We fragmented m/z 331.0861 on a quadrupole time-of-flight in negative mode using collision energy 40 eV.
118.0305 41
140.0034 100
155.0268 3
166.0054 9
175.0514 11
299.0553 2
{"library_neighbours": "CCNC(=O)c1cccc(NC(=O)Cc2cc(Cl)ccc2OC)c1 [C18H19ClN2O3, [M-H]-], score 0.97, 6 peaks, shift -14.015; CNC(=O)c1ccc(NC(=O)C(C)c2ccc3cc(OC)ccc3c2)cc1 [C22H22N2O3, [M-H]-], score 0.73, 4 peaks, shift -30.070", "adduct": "[M-H]-", "formula": "C17H17ClN2O3", "smiles": "CNC(=O)c1cccc(NC(=O)Cc2cc(Cl)ccc2OC)c1"}
